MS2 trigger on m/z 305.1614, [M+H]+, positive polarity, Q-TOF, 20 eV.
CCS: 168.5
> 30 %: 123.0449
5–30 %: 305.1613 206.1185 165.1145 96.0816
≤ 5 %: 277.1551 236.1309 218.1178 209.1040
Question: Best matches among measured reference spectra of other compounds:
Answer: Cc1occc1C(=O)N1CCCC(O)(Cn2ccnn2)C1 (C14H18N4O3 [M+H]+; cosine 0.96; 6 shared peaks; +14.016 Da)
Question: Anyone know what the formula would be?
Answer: C15H20N4O3
Question: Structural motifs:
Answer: amide, alcohol, piperidine, furan
Question: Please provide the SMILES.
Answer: Cc1cc(C(=O)N2CCCC(O)(Cn3ccnn3)C2)c(C)o1
